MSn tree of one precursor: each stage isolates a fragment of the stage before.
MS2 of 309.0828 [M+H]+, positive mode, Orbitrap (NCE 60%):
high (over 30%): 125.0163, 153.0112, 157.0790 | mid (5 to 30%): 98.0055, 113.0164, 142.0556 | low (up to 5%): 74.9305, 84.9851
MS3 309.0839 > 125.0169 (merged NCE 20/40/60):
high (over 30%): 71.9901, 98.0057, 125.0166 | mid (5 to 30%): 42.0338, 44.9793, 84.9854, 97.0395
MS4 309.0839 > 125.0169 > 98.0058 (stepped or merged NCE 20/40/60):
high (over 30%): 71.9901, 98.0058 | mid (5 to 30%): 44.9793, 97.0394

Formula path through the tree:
C13H17N4OS2+ -(C8H12N2OS)-> C5H5N2S+ -(CHN)-> C4H4NS+
Question: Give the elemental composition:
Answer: C13H16N4OS2
Question: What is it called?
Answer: N-(4-tert-butyl-1,3-thiazol-2-yl)-2-(2-pyrimidinylsulfanyl)acetamide
Question: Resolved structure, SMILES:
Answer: CC(C)(C)c1csc(NC(=O)CSc2ncccn2)n1
